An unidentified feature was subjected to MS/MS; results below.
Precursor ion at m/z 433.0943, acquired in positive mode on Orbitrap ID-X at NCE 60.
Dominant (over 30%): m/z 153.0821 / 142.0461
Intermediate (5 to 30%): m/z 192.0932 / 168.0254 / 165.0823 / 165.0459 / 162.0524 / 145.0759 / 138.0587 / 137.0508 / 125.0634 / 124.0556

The [M+H]+ assignment implies a neutral mass of 433.0943 - 1.0073 = 432.0870 Da.
Accurate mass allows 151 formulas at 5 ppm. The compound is C17H16F4N4O3S (-2.1 ppm, 10 rings plus double bonds).
Major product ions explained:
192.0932 C10H11FN3+, loss of C7H6F3NO3S
168.0254 C8H4F2NO+, loss of C9H13F2N3O2S
165.0823 C9H10FN2+, loss of C8H7F3N2O3S
165.0459 C8H6FN2O+, loss of C9H11F3N2O2S
153.0821 C8H10FN2+, loss of C9H7F3N2O3S
145.0759 C9H9N2+, loss of C8H8F4N2O3S
142.0461 C7H6F2N+, loss of C10H11F2N3O3S
137.0508 C7H6FN2+, loss of C10H11F3N2O3S
124.0556 C7H7FN+, loss of C10H10F3N3O3S
Formula C17H16F4N4O3S - structure c12ccc(F)cc1N(CCNC(=O)Nc1ccccc1C(F)(F)F)S(=O)(=O)N2C.
